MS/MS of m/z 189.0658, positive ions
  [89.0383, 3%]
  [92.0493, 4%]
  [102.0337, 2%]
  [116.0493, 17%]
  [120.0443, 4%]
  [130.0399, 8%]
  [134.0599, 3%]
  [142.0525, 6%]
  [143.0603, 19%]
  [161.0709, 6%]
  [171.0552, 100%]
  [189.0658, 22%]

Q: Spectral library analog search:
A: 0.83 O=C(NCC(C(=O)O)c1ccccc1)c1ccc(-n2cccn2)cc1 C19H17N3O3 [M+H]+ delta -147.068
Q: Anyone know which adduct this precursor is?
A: [M+H]+
Q: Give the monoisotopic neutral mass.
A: 188.0586
Q: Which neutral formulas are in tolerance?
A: C10H8N2O2 (-0.3 ppm), C7H12ClF3 (+3.0 ppm), C5H9ClN6 (+4.3 ppm)
Q: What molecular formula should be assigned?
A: C10H8N2O2
Q: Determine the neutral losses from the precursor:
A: H2O (water) to 171.0552, CO (carbon monoxide) to 161.0709, CH2O2 (formic acid (or H2O + CO)) to 143.0603
Q: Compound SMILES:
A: n1cc[nH]c1-c1ccccc1C(=O)O
Q: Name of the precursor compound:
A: 2-(1H-imidazol-2-yl)benzoic acid
Q: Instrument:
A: Orbitrap ID-X
Q: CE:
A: stepped or merged NCE 20/30/45/60
